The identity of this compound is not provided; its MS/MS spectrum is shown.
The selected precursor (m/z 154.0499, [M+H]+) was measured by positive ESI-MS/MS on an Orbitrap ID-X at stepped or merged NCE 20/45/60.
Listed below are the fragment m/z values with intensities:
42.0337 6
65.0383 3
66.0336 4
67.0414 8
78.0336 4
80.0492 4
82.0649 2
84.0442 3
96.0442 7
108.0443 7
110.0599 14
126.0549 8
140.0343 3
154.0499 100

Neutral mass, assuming [M+H]+: 154.0499 - 1.0073 = 153.0426 Da.
Neutral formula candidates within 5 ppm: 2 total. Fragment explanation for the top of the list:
C7H7NO3 +0.2 ppm, 100%
C5H9F2NS +1.6 ppm, 26%
m/z 110.0599: C6H8NO+ (C7H7NO3); unassigned (C5H9F2NS).
C7H7NO3 was retained as the molecular formula: +0.2 ppm, RDBE 5, best fragment agreement.
Main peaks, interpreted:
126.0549 C6H8NO2+, loss of carbon monoxide (CO)
110.0599 C6H8NO+, loss of carbon dioxide (CO2)
108.0443 C6H6NO+, loss of formic acid (or H2O + CO) (CH2O2)
96.0442 C5H6NO+, loss of C2H2O2
67.0414 C4H5N+, loss of C3H3O3
Which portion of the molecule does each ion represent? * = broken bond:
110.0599 *c1ccn(C)c(=O)c1
108.0443 *c1ccn(C)c(=O)c1
96.0442 *c1ccn(*)c(=O)c1
Formula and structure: C7H7NO3; Cn1ccc(C(=O)O)cc1=O
